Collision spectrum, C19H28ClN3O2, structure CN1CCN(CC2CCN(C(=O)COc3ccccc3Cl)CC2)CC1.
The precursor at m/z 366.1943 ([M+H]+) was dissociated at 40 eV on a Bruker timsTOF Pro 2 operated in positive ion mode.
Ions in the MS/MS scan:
above 30% of base peak: [98.0971 [C6H12N+], 113.1081 [C6H13N2+], 141.0112 [C7H6ClO+], 238.1000 [C13H17ClNO+], 266.0942 [C14H17ClNO2+]]
5-30%: [70.0655 [C4H8N+], 82.0657 [C5H8N+], 96.0815 [C6H10N+], 101.1082 [C5H13N2+], 110.0972 [C7H12N+], 111.1051 [C7H13N+], 113.0162 [C6H6Cl+], 169.1338 [C9H17N2O+], 366.1942 [C19H29ClN3O2+]]
below 5%: [139.1001 [C8H13NO+], 195.1507 [C11H19N2O+]]
CCS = 178.5
